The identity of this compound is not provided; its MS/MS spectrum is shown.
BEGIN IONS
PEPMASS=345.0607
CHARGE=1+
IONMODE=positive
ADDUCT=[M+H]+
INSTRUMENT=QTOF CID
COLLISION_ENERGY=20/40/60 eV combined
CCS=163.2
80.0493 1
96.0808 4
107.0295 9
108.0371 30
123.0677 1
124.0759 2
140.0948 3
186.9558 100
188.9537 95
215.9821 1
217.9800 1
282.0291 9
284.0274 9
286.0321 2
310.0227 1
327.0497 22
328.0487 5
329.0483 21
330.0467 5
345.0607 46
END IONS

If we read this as [M+H]+, the neutral should be 345.0607 - 1.0073 = 344.0534 Da.
The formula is C14H18BrFN2O2 (-0.4 ppm, RDBE 6).
Candidate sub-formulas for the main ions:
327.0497 C14H17BrFN2O+, loss of water (H2O)
282.0291 C13H14BrFN+, loss of CH5NO2
186.9558 C7H5BrF+, loss of C7H14N2O2
108.0371 C7H5F+, loss of C7H14BrN2O2
107.0295 C7H4F+, loss of C7H15BrN2O2
96.0808 C6H10N+, loss of C8H9BrFNO2
Structural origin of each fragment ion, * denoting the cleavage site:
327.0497 *C1(CC(N)=O)CCCN(Cc2ccc(F)cc2Br)C1
282.0291 *CC1(*)CCCN(Cc2ccc(F)cc2Br)C1
186.9558 *Cc1ccc(F)cc1Br
108.0371 *Cc1ccc(F)cc1*
Record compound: 2-{1-[(2-bromo-4-fluorophenyl)methyl]-3-hydroxypiperidin-3-yl}acetamide [C14H18BrFN2O2] NC(=O)CC1(O)CCCN(Cc2ccc(F)cc2Br)C1
